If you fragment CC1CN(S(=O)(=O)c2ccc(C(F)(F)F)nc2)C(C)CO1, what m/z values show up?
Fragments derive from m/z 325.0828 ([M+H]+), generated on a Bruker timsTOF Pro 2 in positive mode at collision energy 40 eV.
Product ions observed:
m/z (Th);rel_int;label
84.081;15.2;C5H10N+
96.082;26.4;C6H10N+
101.021;15.7;
112.077;15.9;C6H10NO+
114.092;99.8;C6H12NO+
128.032;100.0;
136.038;26.6;
147.029;33.4;
148.037;35.3;C6H5F3N+
163.025;16.6;
164.032;51.3;
211.999;15.8;C6H5F3NO2S+
